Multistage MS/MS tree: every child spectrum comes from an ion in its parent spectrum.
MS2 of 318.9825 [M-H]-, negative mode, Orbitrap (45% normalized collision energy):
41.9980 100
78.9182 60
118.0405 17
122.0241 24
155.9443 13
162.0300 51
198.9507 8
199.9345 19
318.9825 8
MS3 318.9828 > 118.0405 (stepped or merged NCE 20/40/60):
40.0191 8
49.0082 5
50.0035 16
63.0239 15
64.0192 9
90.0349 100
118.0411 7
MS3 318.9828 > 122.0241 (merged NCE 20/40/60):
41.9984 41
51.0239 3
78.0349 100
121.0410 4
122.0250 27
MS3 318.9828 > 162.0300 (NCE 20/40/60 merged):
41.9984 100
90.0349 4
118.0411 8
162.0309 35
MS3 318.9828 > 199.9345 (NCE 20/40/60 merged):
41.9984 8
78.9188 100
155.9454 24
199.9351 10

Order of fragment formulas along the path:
C12H8BrN4O2- -(C6H4BrNO2)-> C6H4N3-
C12H8BrN4O2- -(C5H4BrN)-> C7H4N3O2-
Which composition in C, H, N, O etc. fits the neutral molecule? C12H9BrN4O2. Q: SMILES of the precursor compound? O=C(NNC(=O)c1cncc(Br)c1)c1cccnc1.
